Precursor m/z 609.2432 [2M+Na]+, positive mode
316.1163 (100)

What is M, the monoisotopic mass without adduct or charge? 293.1263
Which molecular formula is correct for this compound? C15H19NO5
Ion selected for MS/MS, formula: C30H38N2NaO10+
Assigned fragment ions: 316.1163 C15H19NNaO5+
Instrument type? Bruker timsTOF Pro 2
Energy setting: 40 eV
CCS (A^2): 237.7
